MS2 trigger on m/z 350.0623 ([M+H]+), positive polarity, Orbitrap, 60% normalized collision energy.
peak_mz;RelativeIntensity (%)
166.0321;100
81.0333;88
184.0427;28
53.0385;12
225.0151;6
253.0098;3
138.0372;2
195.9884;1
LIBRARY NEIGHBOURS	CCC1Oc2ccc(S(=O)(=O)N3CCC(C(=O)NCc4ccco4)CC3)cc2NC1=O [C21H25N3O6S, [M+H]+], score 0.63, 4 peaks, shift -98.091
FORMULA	C15H15N3O3S2
RDBE	10
GROUPS	amide, thioether, furan, thiophene, pyrimidine
NAME	2-[(5,6-dimethyl-4-oxo-3,4-dihydrothieno[2,3-d]pyrimidin-2-yl)sulfanyl]-N-(2-furylmethyl)acetamide
SMILES	Cc1sc2nc(SCC(=O)NCc3ccco3)[nH]c(=O)c2c1C
